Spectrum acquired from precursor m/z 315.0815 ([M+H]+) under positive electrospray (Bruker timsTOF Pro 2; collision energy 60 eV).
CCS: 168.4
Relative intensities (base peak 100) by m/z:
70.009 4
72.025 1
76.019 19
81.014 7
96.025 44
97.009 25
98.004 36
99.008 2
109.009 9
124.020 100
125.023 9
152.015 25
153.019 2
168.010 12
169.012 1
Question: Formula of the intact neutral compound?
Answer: C13H15FN2O4S
Question: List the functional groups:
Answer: sulfonamide, benzene ring, aryl fluoride
Question: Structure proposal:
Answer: C(C)C1(C)CN(S(=O)(=O)c2cc3oc(=O)[nH]c3cc2F)C1
Question: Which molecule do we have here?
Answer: 6-[(3-ethyl-3-methylazetidin-1-yl)sulfonyl]-5-fluoro-2,3-dihydro-1,3-benzoxazol-2-one
